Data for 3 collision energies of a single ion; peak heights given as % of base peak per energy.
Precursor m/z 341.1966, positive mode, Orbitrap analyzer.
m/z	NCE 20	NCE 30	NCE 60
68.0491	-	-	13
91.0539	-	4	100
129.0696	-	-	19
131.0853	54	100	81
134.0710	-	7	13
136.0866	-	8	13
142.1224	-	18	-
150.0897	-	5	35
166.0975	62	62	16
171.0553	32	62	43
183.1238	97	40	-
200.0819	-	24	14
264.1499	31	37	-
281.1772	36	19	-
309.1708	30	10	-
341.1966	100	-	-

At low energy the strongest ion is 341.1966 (C19H25N4O2+), but at high energy 91.0539 (C7H7+) outgrows it.
1. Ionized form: [M+H]+
2. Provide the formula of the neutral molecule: C19H24N4O2
3. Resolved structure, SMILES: C1CC1C(C(=O)NC1CCCn2nc(COC)nc21)c1ccccc1
